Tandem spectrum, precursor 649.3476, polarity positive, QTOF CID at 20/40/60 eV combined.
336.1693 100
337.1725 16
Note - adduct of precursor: [2M+Na]+. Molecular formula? C18H23N3O2.
